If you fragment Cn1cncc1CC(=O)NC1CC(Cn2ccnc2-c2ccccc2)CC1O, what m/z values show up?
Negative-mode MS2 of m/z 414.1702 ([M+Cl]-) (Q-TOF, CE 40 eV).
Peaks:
over 30%: 143.061 [C9H7N2-] | 5 to 30%: 143.055	378.192 [C21H24N5O2-]
CCS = 202.5
